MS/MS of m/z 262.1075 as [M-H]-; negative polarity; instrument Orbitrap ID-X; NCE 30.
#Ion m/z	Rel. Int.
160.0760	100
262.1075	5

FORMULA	C14H17NO4
SMILES	CC(O)(CN1C(=O)C(C)(C)c2ccccc21)C(=O)O
